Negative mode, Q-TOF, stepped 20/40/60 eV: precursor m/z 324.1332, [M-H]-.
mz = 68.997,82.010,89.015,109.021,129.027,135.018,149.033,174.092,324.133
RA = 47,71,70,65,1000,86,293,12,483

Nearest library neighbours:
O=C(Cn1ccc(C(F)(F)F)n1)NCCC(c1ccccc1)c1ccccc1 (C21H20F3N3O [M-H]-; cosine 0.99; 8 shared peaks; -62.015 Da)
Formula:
C16H18F3N3O
Fragment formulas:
149.033 C5H4F3N2-; 135.018 C4H2F3N2-; 129.027 C5H3F2N2-
functional_groups:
amide, benzene ring, pyrazole, trifluoromethyl
Predicted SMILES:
CC(CCc1ccccc1)NC(=O)Cn1ccc(C(F)(F)F)n1
